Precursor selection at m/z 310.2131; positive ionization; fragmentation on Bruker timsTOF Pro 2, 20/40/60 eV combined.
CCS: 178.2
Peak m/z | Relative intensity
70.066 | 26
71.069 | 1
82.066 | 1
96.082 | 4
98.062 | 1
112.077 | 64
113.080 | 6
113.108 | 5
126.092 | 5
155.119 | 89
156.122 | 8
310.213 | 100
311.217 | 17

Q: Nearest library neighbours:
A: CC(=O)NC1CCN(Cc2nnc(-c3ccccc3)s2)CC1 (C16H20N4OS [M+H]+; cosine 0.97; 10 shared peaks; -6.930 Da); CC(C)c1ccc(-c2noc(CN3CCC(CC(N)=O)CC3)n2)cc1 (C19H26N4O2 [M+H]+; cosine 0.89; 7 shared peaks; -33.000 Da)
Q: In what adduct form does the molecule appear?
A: [M+H]+
Q: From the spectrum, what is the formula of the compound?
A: C16H27N3O3
Q: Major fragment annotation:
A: 155.119 C8H15N2O+; 126.092 C7H12NO+; 113.108 C6H13N2+; 112.077 C6H10NO+; 96.082 C6H10N+; 70.066 C4H8N+
Q: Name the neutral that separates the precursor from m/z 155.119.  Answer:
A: C8H13NO2
Q: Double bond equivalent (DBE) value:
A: 5
Q: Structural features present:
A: amide, tertiary amine, piperidine, morpholine
Q: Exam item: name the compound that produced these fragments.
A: N-{1-[2-(3-cyclopropylmorpholin-4-yl)-2-oxoethyl]piperidin-4-yl}acetamide
Q: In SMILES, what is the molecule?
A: CC(=O)NC1CCN(CC(=O)N2CCOCC2C2CC2)CC1
